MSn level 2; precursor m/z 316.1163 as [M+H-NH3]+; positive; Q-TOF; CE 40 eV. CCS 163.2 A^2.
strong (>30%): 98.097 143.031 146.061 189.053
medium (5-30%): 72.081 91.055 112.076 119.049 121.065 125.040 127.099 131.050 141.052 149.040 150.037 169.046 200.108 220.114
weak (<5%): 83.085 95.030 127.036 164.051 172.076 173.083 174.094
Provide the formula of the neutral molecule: C15H19F3N2O3. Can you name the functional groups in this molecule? amide; benzene ring; trifluoromethyl. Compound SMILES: CC(Oc1ccccc1C(F)(F)F)C(=O)NCC(C)(C)C(N)=O.
